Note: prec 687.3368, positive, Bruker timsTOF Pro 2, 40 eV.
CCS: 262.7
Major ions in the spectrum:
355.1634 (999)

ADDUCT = [2M+Na]+
NEUTRAL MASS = 332.1736
FORMULA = C18H24N2O4
PRECURSOR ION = C36H48N4NaO8+
FRAGMENTS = 355.1634 C18H24N2NaO4+
